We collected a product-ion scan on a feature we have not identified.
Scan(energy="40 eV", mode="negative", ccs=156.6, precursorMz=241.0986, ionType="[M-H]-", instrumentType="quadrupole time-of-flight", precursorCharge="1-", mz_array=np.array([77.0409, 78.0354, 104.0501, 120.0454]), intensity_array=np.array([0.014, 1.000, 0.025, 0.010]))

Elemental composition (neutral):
C14H14N2O2
Suggested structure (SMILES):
O=C(NC(CO)c1ccccc1)c1ccncc1
Name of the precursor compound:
N-[(1R)-2-hydroxy-1-phenylethyl]pyridine-4-carboxamide
